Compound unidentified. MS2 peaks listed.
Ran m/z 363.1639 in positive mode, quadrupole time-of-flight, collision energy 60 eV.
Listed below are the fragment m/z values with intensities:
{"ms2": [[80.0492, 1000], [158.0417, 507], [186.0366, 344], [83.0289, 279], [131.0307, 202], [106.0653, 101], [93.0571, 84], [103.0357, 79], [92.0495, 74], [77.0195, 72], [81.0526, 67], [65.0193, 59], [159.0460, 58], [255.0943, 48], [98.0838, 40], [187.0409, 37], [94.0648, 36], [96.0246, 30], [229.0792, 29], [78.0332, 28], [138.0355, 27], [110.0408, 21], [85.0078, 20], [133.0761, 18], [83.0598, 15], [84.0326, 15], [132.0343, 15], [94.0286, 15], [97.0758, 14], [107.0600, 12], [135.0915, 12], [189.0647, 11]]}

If [M+H]+ is correct, the neutral compound is 363.1639 - 1.0073 = 362.1566 Da.
formula_candidates=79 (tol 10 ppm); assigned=C18H20F2N4O2; error=+3.3 ppm; rdbe=10
Fragment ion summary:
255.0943 C12H13F2N2O2+, loss of C6H8N2
186.0366 C8H6F2NO2+, loss of C10H15N3
158.0417 C7H6F2NO+, loss of C11H15N3O
106.0653 C7H8N+, loss of C11H13F2N3O2
98.0838 C5H10N2+, loss of C13H11F2N2O2
94.0648 C6H8N+, loss of C12H13F2N3O2
92.0495 C6H6N+, loss of C12H15F2N3O2
80.0492 C5H6N+, loss of C13H15F2N3O2
65.0193 C2H3F2+, loss of C16H18N4O2
Fragment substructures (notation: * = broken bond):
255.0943 *CCN(CC*)C(=O)c1ccnc(OCC(F)F)c1
186.0366 *C(=O)c1ccnc(OCC(F)F)c1
158.0417 *c1ccnc(OCC(F)F)c1
98.0838 *CN1CCN(*)CC1
Identified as 1-[2-(2,2-difluoroethoxy)pyridine-4-carbonyl]-4-[(pyridin-4-yl)methyl]piperazine (C18H20F2N4O2); SMILES: O=C(c1ccnc(OCC(F)F)c1)N1CCN(Cc2ccncc2)CC1
